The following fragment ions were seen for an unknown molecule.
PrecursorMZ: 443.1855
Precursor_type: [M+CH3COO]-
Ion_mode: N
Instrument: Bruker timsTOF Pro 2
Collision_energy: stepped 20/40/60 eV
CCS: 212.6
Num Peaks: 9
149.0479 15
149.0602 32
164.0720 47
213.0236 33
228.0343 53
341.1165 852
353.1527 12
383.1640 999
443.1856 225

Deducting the [M+CH3COO]- adduct from the precursor gives 443.1855 - 59.0139 = 384.1716 Da.
Of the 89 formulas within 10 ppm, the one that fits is C18H28N2O5S (-0.6 ppm, RDBE 6).
Reading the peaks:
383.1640 C18H27N2O5S-, loss of acetic acid from the adduct (C2H4O2)
341.1165 C15H21N2O5S-, loss of C5H10O2
228.0343 C9H10NO4S-, loss of C11H21NO3
213.0236 C9H9O4S-, loss of C11H22N2O3
149.0602 C9H9O2-, loss of C11H22N2O5S
Cleavage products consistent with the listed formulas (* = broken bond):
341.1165 *CN1CCOC(CNS(=O)(=O)c2cc(C(=O)OC)ccc2C)C1
228.0343 *NS(=O)(=O)c1cc(C(=O)OC)ccc1C
213.0236 *S(=O)(=O)c1cc(C(=O)OC)ccc1C
149.0602 *c1cc(C(=O)OC)ccc1C
Solution: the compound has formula C18H28N2O5S and SMILES COC(=O)c1ccc(C)c(S(=O)(=O)NCC2CN(CC(C)C)CCO2)c1.
